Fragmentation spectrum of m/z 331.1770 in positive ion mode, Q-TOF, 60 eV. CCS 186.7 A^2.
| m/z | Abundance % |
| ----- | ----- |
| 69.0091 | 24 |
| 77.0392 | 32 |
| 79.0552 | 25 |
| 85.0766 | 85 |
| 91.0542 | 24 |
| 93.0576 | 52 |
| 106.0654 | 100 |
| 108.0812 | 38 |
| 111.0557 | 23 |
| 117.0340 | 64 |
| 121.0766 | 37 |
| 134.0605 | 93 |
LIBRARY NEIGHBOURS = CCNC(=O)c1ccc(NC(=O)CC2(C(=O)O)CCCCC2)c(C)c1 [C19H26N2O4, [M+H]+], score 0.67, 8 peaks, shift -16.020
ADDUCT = [M+H]+
CANDIDATE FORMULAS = C10H28ClN6O2P (-0.8 ppm), C12H25F3N4OS (-1.2 ppm), C17H22N4O3 (+1.6 ppm), C17H25ClF2N2 (+6.9 ppm); 39 CHNOPSFCl formulas within 10 ppm
FORMULA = C17H22N4O3
DIAGNOSTIC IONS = 77.0392 = phenyl
SMILES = CCCc1noc(CCCC(=O)Nc2ccc(C(N)=O)c(C)c2)n1
